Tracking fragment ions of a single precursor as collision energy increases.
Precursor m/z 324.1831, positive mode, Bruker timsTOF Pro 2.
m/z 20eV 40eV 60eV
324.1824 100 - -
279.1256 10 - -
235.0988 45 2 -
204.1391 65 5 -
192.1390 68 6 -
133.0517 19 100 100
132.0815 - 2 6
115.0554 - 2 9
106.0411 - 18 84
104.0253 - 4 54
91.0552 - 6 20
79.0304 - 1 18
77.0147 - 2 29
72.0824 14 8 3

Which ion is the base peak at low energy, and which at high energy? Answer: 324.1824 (C18H22N5O+) and 133.0517 (C6H5N4+), respectively.
Adduct: [M+H]+
Fragments: 235.0988 C14H11N4+; 204.1391 C13H18NO+; 192.1390 C12H18NO+; 133.0517 C6H5N4+; 106.0411 C5H4N3+; 104.0253 C5H2N3+; 91.0552 C7H7+; 79.0304 C4H3N2+
Formula: C18H21N5O
Smiles: n1cc(NCC2OCCN(CC)C2c2ccccc2)ncc1C#N
